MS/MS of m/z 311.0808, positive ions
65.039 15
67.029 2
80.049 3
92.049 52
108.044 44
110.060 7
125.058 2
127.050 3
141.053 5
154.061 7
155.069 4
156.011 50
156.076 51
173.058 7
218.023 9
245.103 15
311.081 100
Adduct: [M+H]+
Candidate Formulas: C12H14N4O4S (-0.2 ppm), C20H10N2O2 (-2.3 ppm), C6H17Cl2FN6O3 (+3.9 ppm), C14H15ClF4O (-4.0 ppm); 32 CHNOPSFCl formulas within 5 ppm
Formula: C12H14N4O4S
Class: Benzenesulfonamides
Name: sulfadimethoxine
Smiles: COc1cc(NS(=O)(=O)c2ccc(N)cc2)nc(OC)n1
Instrument: Orbitrap ID-X
Collision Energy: NCE 20/30/60 merged
